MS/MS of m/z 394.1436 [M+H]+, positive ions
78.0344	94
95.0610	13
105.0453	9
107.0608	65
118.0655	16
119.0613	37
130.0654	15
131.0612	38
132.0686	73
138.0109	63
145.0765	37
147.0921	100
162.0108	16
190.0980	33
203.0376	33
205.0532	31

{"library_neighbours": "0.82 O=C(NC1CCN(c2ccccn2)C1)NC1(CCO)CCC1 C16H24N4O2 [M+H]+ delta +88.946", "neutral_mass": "393.1356", "formula": "C21H20ClN5O", "rdbe": "14", "smiles": "Cc1cc(C(=O)NC2CCN(c3ccccn3)C2)nc(-c2ccc(Cl)cc2)n1", "name": "2-(4-chlorophenyl)-6-methyl-N-[1-(pyridin-2-yl)pyrrolidin-3-yl]pyrimidine-4-carboxamide", "instrument": "Bruker timsTOF Pro 2", "collision_energy": "60 eV", "ccs": "204.7"}
